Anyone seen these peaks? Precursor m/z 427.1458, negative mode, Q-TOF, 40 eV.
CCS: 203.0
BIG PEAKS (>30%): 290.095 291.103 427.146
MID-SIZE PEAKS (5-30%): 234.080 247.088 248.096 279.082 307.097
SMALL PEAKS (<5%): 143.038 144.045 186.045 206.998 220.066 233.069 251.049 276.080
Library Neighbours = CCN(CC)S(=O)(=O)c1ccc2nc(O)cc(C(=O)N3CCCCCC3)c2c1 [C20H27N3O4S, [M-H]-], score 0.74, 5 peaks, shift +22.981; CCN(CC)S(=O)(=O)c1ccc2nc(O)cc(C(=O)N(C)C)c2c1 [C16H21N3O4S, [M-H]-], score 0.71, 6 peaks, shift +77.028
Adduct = [M-H]-
Neutral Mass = 428.1518
Formula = C21H24N4O4S
Fragments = 290.095 C17H12N3O2-; 276.080 C13H14N3O2S-; 251.049 C11H11N2O3S-
Rdbe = 12
Name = 6-(diethylsulfamoyl)-2-hydroxy-N-[2-(pyridin-2-yl)ethyl]quinoline-4-carboxamide
Smiles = CCN(CC)S(=O)(=O)c1ccc2nc(O)cc(C(=O)NCCc3ccccn3)c2c1
